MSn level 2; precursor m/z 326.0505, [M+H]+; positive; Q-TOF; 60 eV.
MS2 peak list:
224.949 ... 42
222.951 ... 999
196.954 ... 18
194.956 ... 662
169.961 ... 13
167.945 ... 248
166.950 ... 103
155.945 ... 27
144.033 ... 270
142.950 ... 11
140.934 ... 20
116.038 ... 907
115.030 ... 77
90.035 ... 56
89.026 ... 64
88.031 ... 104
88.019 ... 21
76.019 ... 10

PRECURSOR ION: C13H17BrN3O2+
FORMULA: C13H16BrN3O2
SMILES: CC(C)C(O)CNC(=O)c1cnn2cccc(Br)c12
